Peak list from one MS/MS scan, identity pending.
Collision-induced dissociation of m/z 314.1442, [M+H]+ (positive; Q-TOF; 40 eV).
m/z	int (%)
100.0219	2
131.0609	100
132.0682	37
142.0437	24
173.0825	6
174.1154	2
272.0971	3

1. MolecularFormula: C16H19N5S
2. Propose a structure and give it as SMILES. CC(C)n1cnc2ccc(CNc3nc(C4CC4)ns3)cc21
3. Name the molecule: 3-cyclopropyl-N-{[1-(propan-2-yl)-1H-1,3-benzodiazol-6-yl]methyl}-1,2,4-thiadiazol-5-amine
